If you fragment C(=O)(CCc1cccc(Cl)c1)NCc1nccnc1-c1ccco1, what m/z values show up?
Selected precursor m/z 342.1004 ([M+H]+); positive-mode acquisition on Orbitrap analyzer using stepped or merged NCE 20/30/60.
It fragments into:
342.100 32 C18H17ClN3O2+
176.082 72 C9H10N3O+
159.055 100 C9H7N2O+
139.031 18 C8H8Cl+
131.060 68 C8H7N2+
125.015 2 C7H6Cl+
104.049 13
103.054 11 C8H7+
95.049 3
